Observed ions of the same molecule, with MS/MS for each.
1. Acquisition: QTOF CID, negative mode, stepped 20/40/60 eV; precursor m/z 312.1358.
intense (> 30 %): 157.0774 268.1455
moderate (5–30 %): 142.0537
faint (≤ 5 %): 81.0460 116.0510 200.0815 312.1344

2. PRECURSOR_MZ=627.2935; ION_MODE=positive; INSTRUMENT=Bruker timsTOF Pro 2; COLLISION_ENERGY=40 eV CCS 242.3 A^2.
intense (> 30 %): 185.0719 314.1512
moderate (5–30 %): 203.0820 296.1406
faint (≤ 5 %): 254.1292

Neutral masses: 313.1431 from 312.1358 as [M-H]-; 313.1431 from 627.2935 as [2M+H]+.
{"formula": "C17H19N3O3", "fragments": "from the [2M+H]+ precursor, 314.1512 C17H20N3O3+, 296.1406 C17H18N3O2+, 185.0719 C11H9N2O+", "smiles": "Cc1ccn(-c2ccc(C(=O)N3CCCC3CC(=O)O)cc2)n1", "name": "2-[(2S)-1-[4-(3-methyl-1H-pyrazol-1-yl)benzoyl]pyrrolidin-2-yl]acetic acid"}
